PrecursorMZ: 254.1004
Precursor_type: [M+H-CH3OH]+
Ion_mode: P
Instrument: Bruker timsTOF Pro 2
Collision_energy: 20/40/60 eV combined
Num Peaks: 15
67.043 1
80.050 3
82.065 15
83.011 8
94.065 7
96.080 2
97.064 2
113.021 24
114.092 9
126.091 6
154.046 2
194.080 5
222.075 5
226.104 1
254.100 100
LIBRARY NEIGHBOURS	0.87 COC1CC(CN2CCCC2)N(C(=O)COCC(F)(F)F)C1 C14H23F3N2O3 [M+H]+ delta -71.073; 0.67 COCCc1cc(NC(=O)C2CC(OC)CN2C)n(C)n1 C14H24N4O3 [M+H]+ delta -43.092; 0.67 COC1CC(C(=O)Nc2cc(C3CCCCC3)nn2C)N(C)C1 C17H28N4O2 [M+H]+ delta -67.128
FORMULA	C11H18F3NO4
PRECURSOR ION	C10H15F3NO3+
SMILES	COCC1CC(OC)CN1C(=O)COCC(F)(F)F
